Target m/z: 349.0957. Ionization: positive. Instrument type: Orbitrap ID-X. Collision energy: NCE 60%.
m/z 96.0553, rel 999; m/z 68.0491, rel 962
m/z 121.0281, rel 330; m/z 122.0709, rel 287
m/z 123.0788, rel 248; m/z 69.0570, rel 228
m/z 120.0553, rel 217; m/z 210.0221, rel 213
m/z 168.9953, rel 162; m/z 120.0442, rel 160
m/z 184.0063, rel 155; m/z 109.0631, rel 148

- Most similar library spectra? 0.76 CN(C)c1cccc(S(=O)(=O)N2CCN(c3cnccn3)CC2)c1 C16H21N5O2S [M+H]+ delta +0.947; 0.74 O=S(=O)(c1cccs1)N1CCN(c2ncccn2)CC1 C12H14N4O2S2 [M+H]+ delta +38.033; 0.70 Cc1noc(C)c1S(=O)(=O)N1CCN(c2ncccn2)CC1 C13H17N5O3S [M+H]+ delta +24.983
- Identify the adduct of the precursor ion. [M+H]+
- Which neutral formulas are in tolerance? C16H17FN4S2 (+1.6 ppm), C15H16N4O4S (-2.3 ppm), C11H9F5N8 (+4.0 ppm); 50 CHNOPSFCl formulas within 5 ppm
- Top-ranked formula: C15H16N4O4S
- Assign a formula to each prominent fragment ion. 210.0221 C9H8NO3S+, 123.0788 C6H9N3+, 122.0709 C6H8N3+, 121.0281 C7H5O2+, 120.0553 C6H6N3+, 96.0553 C4H6N3+, 69.0570 C4H7N+, 68.0491 C4H6N+
- SMILES: O=C(O)c1ccccc1S(=O)(=O)N1CCN(c2cnccn2)CC1
